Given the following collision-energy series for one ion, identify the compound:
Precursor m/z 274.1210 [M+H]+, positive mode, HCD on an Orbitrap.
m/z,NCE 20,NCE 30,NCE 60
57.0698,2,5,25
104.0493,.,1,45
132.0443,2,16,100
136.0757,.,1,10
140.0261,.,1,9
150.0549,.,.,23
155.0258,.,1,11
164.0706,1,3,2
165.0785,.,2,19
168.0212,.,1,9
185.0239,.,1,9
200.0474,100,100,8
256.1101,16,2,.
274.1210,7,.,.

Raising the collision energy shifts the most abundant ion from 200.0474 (C9H11ClNO2+) to 132.0443 (C8H6NO+).
FRAGMENTS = 256.1101 C13H19ClNO2+; 200.0474 C9H11ClNO2+; 165.0785 C9H11NO2+; 155.0258 C8H8ClO+; 150.0549 C8H8NO2+; 136.0757 C8H10NO+; 132.0443 C8H6NO+; 57.0698 C4H9+
FORMULA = C13H20ClNO3
SMILES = COc1c(O)ccc(C(O)CNC(C)(C)C)c1Cl
NAME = 4-(2-(tert-butylamino)-1-hydroxyethyl)-3-chloro-2-methoxyphenol
